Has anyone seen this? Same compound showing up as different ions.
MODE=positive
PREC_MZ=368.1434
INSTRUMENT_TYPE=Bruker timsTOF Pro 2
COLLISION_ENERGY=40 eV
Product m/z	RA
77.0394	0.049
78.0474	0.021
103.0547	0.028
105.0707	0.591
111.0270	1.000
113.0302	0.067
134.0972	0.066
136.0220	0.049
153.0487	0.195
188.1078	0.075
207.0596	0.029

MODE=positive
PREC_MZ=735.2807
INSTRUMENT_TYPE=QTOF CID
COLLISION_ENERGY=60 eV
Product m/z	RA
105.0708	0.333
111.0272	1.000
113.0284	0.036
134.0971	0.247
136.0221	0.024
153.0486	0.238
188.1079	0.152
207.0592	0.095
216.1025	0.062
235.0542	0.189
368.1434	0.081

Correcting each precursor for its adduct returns 367.1361 from 368.1434 as [M+H]+; 367.1367 from 735.2807 as [2M+H]+.
formula: C20H21N3O2S
fragments: from the [2M+H]+ precursor, 188.1079 C12H14NO+, 153.0486 C7H9N2S+, 134.0971 C9H12N+, 111.0272 C6H7S+, 105.0708 C8H9+
smiles: Cc1ccc(Cc2noc(C3CC(=O)N(CCc4ccccc4)C3)n2)s1
name: 4-{3-[(5-methylthiophen-2-yl)methyl]-1,2,4-oxadiazol-5-yl}-1-(2-phenylethyl)pyrrolidin-2-one
